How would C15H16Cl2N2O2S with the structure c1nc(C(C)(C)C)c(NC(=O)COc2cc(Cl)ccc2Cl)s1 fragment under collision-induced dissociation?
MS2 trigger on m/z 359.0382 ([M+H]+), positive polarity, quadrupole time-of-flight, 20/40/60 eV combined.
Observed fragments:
113.0171 640 C4H5N2S+
113.0297 207
114.0248 706 C4H6N2S+
141.0487 126 C6H9N2S+
155.0663 104
156.0362 390
156.0719 160 C7H12N2S+
169.0799 283 C8H13N2S+
183.0591 178 C8H11N2OS+
198.0822 101 C9H14N2OS+
359.0387 999 C15H17Cl2N2O2S+
CCS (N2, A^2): 181.5
